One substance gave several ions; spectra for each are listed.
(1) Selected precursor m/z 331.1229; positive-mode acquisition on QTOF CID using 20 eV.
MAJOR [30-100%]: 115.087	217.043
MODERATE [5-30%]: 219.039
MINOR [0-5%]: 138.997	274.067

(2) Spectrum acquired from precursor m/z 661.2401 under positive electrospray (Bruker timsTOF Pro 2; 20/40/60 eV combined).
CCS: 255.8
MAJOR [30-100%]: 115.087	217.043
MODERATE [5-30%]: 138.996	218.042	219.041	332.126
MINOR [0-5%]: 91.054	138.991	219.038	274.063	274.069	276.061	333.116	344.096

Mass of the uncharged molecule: 330.1156 from 331.1229 as [M+H]+, 330.1164 from 661.2401 as [2M+H]+.
Question: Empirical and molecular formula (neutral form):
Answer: C16H18N4O2S
Question: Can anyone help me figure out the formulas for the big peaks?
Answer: from the [2M+H]+ precursor, 217.043 C11H9N2OS+; 138.996 C5H3N2OS+; 115.087 C5H11N2O+
Question: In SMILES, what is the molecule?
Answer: O=C(CNC(=O)Nc1nc(Cc2ccccc2)cs1)NC1CC1
